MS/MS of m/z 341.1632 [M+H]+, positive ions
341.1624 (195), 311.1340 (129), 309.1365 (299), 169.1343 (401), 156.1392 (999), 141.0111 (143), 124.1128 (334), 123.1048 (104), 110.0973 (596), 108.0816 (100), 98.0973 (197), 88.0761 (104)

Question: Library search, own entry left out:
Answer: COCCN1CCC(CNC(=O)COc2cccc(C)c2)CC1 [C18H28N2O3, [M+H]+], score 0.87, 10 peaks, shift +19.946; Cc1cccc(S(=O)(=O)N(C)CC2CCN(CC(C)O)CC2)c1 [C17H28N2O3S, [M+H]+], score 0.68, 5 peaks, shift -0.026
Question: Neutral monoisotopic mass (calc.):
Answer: 340.1554
Question: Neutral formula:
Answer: C17H25ClN2O3
Question: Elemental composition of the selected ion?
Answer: C17H26ClN2O3+
Question: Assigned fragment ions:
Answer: 169.1343 C9H17N2O+; 156.1392 C9H18NO+; 110.0973 C7H12N+
Question: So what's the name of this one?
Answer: 2-(3-chlorophenoxy)-N-{[1-(2-methoxyethyl)piperidin-4-yl]methyl}acetamide
Question: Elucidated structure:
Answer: COCCN1CCC(CNC(=O)COc2cccc(Cl)c2)CC1
Question: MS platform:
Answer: Bruker timsTOF Pro 2
Question: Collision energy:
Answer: 40 eV
Question: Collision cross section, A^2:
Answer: 174.4
